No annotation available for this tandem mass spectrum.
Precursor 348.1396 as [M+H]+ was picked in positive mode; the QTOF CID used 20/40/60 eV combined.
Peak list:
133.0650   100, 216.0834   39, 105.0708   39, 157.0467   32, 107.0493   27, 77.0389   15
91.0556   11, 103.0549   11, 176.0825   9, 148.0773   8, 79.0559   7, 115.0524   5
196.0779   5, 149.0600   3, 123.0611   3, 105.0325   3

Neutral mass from [M+H]+: 348.1396 - 1.0073 = 347.1323 Da.
70 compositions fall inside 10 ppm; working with C19H19F2NO3 (-2.8 ppm; RDBE 10).
With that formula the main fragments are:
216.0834 C10H12F2NO2+, loss of C9H8O
176.0825 C11H12O2+, loss of C8H8F2NO
157.0467 C8H7F2O+, loss of C11H13NO2
133.0650 C9H9O+, loss of C10H11F2NO2
115.0524 C9H7+, loss of C10H13F2NO3
107.0493 C7H7O+, loss of C12H13F2NO2; hydroxybenzyl
77.0389 C6H5+, loss of C13H15F2NO3; phenyl
Bond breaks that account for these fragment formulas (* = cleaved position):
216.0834 *NC(=O)CCc1ccc(OC(F)F)cc1
157.0467 *Cc1ccc(OC(F)F)cc1
133.0650 *C1c2ccccc2CC1O
115.0524 *C1Cc2ccccc2C1*
Confirmed: O=C(CCc1ccc(OC(F)F)cc1)NC1c2ccccc2CC1O (C19H19F2NO3).
